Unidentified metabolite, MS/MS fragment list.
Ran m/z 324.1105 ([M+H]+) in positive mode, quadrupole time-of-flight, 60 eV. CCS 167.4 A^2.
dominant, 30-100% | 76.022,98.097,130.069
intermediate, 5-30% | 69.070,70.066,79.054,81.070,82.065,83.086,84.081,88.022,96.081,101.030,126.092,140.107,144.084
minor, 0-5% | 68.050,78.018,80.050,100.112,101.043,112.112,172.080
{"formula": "C11H16F3N5OS", "groups": "amide; thioether; piperidine; trifluoromethyl", "smiles": "CC1CCCN(C(=O)CSc2nnnn2CC(F)(F)F)C1"}
